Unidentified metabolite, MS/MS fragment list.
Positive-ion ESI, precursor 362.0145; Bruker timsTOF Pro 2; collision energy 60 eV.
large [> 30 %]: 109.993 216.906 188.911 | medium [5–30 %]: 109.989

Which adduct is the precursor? [M+H]+. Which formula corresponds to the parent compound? C14H17BrClNO3. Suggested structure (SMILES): C(O)C1(CNC(=O)c2ccc(Cl)cc2Br)CCOCC1.
